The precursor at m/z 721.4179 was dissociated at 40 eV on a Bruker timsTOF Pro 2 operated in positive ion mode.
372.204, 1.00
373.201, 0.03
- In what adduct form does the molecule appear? [2M+Na]+
- Write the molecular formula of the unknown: C22H27N3O
